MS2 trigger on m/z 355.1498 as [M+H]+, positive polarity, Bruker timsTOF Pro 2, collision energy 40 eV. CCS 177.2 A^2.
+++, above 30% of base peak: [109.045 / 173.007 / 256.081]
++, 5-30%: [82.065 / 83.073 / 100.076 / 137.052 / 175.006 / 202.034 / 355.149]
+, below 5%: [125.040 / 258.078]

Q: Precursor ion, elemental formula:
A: C17H24FN2O3S+
Q: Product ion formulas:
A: 256.081 C12H15FNO2S+, 202.034 C8H9FNO2S+, 173.007 C7H6FO2S+, 109.045 C7H6F+, 83.073 C5H9N+
Q: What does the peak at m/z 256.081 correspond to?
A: C12H15FNO2S+
Q: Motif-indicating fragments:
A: 109.045 = fluorobenzyl
Q: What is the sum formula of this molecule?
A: C17H23FN2O3S
Q: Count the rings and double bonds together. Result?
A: 7
Q: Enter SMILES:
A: Cc1cccc(F)c1S(=O)(=O)N1CCCC(N2CCCCC2=O)C1
